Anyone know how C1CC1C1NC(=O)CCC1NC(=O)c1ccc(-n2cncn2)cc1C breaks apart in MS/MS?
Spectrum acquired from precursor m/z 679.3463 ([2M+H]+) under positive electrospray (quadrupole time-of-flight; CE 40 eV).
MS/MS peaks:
137.108/13% (C8H13N2+); 138.092/3% (C8H12NO+); 186.067/100% (C10H8N3O+); 323.151/10% (C18H19N4O2+); 340.178/90% (C18H22N5O2+)
CCS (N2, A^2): 256.9
